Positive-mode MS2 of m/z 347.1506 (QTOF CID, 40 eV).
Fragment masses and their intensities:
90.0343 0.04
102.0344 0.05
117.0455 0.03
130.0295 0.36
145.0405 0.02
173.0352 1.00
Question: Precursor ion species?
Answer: [M+H]+
Question: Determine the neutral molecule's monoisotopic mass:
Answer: 346.1430
Question: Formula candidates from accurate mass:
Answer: C9H23FN6O5S (-0.4 ppm), C20H18N4O2 (+1.0 ppm), C16H23FO7 (+1.6 ppm), C9H24Cl2N8O2 (+9.8 ppm); 72 CHNOPSFCl formulas within 10 ppm
Question: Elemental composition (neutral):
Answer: C20H18N4O2
Question: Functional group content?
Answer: amide, nitrile, benzene ring
Question: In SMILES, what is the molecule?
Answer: CC(C)c1noc(-c2ccccc2C(=O)Nc2ccc(CC#N)cc2)n1
